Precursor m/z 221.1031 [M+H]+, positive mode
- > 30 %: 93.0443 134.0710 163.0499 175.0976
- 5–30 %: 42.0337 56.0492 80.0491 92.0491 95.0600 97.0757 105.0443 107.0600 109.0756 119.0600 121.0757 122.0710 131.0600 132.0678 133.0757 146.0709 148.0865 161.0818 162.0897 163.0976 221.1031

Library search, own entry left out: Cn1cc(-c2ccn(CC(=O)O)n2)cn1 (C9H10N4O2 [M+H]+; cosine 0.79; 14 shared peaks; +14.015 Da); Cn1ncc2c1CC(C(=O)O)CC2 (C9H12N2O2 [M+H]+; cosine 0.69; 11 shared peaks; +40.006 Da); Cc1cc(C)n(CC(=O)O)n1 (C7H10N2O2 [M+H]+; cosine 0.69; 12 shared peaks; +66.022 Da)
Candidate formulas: C10H12N4O2 (-0.9 ppm), C10H20OS2 (+1.2 ppm), C5H13ClN8 (+3.0 ppm), C5H12F4N4O (+5.0 ppm)
Molecular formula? C10H12N4O2
Annotate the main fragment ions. 175.0976 C9H11N4+, 163.0976 C8H11N4+, 162.0897 C8H10N4+, 161.0818 C8H9N4+, 146.0709 C8H8N3+, 95.0600 C5H7N2+, 93.0443 C5H5N2+, 80.0491 C5H6N+
Any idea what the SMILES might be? Cc1nn(C)cc1-c1ccn(CC(=O)O)n1
Instrument: Orbitrap ID-X
Energy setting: NCE 45%
